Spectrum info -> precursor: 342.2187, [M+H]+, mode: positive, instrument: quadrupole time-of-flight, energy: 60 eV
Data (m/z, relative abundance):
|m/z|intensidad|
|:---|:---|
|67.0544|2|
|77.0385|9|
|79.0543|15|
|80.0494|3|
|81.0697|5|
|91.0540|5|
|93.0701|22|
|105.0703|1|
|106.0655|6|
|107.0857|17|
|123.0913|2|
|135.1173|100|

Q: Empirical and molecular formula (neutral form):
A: C20H27N3O2
Q: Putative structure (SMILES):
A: CC(NC(=O)CNC(=O)C12CC3CC(CC(C3)C1)C2)c1cccnc1
Q: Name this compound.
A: 2-[(adamantan-1-yl)formamido]-N-[1-(pyridin-3-yl)ethyl]acetamide
